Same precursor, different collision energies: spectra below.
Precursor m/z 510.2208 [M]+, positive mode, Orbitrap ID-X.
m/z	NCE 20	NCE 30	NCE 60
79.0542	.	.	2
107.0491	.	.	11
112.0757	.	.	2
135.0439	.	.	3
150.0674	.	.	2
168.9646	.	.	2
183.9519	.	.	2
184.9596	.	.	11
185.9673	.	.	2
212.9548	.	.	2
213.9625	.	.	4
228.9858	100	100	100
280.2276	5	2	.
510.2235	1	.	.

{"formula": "C26H41BrNO4+", "smiles": "COc1cc(Br)c(C[N+]2(CCOCCC3CCC4CC3C4(C)C)CCOCC2)cc1OC", "name": "Pinaverium"}
